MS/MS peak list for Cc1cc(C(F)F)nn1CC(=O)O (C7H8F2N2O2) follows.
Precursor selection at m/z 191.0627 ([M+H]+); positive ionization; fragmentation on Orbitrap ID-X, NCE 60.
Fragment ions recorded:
145.057:917[C6H7F2N2+] 116.030:534[C5H4F2N+] 98.040:457[C5H5FN+] 97.044:420 95.060:999[C5H7N2+] 95.049:392 77.019:497 71.029:784 68.049:399 57.013:277 54.034:523 51.023:257
